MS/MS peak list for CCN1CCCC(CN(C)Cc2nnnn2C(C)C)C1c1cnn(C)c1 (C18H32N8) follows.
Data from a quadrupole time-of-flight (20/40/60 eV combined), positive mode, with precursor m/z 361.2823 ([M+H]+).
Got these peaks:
95.061 74 C5H7N2+
97.077 214 C5H9N2+
124.113 28 C8H14N+
135.092 41 C8H11N2+
168.125 999 C7H14N5+
192.149 30 C11H18N3+
206.166 213 C12H20N3+
249.207 27 C14H25N4+
361.283 368 C18H33N8+
Ion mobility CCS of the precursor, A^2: 189.0
